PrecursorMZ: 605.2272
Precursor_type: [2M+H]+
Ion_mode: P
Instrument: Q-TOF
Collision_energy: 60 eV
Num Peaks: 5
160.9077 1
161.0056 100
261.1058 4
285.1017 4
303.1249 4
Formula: C16H18N2O2S
Groups: amide, benzene ring, pyrrolidine, thiophene
Smiles: CC(=O)N1CCC(CNC(=O)c2csc3ccccc23)C1
Name: N-[(1-acetylpyrrolidin-3-yl)methyl]-1-benzothiophene-3-carboxamide
